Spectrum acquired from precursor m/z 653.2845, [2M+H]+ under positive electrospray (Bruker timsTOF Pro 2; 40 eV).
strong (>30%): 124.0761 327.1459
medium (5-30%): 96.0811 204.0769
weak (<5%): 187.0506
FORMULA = C17H18N4O3
FRAGMENTS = 327.1459 C17H19N4O3+, 204.0769 C10H10N3O2+, 124.0761 C7H10NO+
SMILES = Cc1nnc(-c2cccc(C(=O)NC3CC(=O)N(C4CC4)C3)c2)o1
